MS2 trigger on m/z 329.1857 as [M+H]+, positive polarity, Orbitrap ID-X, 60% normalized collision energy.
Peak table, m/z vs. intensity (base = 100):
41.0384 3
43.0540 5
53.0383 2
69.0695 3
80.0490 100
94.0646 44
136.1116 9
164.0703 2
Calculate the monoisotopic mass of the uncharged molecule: 328.1787
Precursor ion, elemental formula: C19H25N2O3+
Fragment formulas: 136.1116 C9H14N+, 94.0646 C6H8N+, 80.0490 C5H6N+
Any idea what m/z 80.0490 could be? C5H6N+
Precursor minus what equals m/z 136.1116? C10H11NO3
Suggest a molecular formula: C19H24N2O3
What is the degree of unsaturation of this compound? 9
Groups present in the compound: amide; benzene ring
Proposed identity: N-(3,4-dihydro-2H-1,5-benzodioxepin-7-yl)-4-methyl-2-(1H-pyrrol-1-yl)pentanamide
Proposed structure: CC(C)CC(C(=O)Nc1ccc2c(c1)OCCCO2)n1cccc1
